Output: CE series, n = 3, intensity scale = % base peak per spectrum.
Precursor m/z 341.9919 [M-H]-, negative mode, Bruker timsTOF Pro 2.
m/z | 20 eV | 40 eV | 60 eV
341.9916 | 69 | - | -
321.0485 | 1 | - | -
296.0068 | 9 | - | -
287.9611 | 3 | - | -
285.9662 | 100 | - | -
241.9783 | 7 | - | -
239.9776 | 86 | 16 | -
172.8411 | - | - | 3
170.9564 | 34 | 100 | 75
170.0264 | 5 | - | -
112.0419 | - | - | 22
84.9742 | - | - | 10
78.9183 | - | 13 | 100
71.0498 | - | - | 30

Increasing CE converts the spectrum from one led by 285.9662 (C9H9BrN3OS-) to one led by 78.9183 (Br-).
Q: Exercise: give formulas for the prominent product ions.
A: 285.9662 C9H9BrN3OS-; 239.9776 C8H7BrN3O-; 170.9564 C5H4BrN2-; 112.0419 C5H6NO2-; 78.9183 Br-; 71.0498 C4H7O-
Q: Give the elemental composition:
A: C12H14BrN3O2S
Q: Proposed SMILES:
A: CCC(=O)N1CSCC1C(=O)Nc1ccc(Br)cn1
Q: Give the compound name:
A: N-(5-bromopyridin-2-yl)-3-propanoyl-1,3-thiazolidine-4-carboxamide
